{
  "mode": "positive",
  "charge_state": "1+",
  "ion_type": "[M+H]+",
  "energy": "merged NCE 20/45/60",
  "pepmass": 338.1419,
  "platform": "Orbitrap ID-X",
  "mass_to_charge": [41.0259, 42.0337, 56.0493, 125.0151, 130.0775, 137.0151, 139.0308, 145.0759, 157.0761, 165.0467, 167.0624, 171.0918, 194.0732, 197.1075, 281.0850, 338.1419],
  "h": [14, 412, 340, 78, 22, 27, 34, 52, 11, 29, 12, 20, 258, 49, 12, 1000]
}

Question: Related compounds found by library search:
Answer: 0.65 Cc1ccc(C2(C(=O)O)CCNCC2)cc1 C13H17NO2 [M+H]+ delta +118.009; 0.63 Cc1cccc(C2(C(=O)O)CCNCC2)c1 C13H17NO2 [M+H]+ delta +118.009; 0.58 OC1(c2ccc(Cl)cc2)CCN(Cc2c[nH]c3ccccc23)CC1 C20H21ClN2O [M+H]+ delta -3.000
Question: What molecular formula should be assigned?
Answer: C20H20ClN3
Question: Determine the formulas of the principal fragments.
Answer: 194.0732 C11H13ClN+; 56.0493 C3H6N+; 42.0337 C2H4N+
Question: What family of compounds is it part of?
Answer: Benzenoids > Benzene and substituted derivatives > Diphenylmethanes
Question: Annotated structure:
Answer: Clc1ccc(C2(c3ccc(-c4cn[nH]c4)cc3)CCNCC2)cc1
